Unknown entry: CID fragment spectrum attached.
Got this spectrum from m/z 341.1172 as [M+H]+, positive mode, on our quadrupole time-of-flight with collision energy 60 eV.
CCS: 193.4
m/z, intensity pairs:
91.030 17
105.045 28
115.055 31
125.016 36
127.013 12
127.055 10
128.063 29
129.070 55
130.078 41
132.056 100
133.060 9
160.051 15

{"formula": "C18H17ClN4O", "smiles": "Cc1nc2nccc(C(=O)NC3CC(c4ccc(Cl)cc4)C3)c2[nH]1"}
